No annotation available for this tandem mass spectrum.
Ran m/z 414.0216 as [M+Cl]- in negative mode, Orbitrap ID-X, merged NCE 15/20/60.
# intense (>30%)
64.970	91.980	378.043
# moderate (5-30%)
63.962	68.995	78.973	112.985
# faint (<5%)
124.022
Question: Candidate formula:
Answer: C15H16F3NO3S2
Question: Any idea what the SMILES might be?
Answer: COC(CNS(=O)(=O)Cc1ccc(C(F)(F)F)cc1)c1ccsc1
